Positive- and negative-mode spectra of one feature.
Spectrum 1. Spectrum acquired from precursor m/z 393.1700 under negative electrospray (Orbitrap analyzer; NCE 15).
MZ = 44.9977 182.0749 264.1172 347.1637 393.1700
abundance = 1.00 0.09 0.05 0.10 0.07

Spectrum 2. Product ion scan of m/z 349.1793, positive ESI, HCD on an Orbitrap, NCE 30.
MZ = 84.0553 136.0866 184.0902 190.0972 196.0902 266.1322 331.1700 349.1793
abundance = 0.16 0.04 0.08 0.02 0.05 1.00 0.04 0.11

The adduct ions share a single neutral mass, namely 348.1718 from 393.1700 as [M+HCOO]-; 348.1720 from 349.1793 as [M+H]+.
1. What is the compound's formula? C16H24N6OS
2. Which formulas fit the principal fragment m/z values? from the [M+HCOO]- precursor, 264.1172 C13H18N3OS-; 182.0749 C8H12N3S-
3. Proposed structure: Cn1ncnc1C1(O)CCN(c2nc(C3CCCCC3)ns2)CC1
